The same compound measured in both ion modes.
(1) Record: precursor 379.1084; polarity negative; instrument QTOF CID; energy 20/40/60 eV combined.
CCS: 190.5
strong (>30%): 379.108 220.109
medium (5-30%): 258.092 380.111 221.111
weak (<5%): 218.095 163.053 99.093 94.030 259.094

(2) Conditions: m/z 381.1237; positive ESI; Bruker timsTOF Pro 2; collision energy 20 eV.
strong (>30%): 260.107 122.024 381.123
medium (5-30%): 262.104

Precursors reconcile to 380.1157 from 379.1084 as [M-H]-; 380.1164 from 381.1237 as [M+H]+.
What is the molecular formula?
C16H20N4O5S
Determine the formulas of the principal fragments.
from the [M+H]+ precursor, 260.107 C10H18N3O3S+, 122.024 C6H4NO2+
SMILES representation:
n1cc(C(=O)N2CCCN(S(=O)(=O)c3c(C)noc3C)CC2)ccc1O
